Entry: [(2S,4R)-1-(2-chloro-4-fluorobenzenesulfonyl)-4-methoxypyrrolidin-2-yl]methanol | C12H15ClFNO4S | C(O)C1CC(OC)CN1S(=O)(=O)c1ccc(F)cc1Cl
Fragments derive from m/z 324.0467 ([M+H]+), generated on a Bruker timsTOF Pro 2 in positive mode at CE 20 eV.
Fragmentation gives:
- big peaks: 99.068,113.084,192.953,274.010,292.021,306.037,324.048
- mid-size peaks: 82.066,83.050,114.056,128.071,208.984,209.980,221.979,235.995,247.995
CCS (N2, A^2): 158.9
